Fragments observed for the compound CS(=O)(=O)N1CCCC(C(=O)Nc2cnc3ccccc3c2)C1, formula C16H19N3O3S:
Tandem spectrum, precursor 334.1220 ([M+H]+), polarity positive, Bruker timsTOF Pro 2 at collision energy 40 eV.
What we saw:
Mz <- c(82.065, 83.073, 84.081, 108.012, 110.061, 117.058, 130.066, 144.069, 145.077, 157.076, 162.059, 169.077, 171.056, 185.072, 197.072, 198.079, 199.088, 211.087, 224.095, 334.123)
I <- c(4, 8, 60, 16, 5, 4, 5, 25, 100, 6, 100, 3, 54, 6, 10, 5, 21, 6, 3, 30)
CCS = 176.0
